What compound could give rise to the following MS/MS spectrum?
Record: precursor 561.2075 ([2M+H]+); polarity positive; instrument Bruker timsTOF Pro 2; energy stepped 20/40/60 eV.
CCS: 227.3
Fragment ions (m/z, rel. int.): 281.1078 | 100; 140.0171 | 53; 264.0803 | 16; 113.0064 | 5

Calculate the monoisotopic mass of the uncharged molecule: 280.0994. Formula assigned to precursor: C24H33N8O4S2+. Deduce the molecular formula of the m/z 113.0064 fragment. C5H5OS+. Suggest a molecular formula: C12H16N4O2S. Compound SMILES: CC(C)(C)c1nnc(NCc2cc(C(N)=O)cs2)o1.
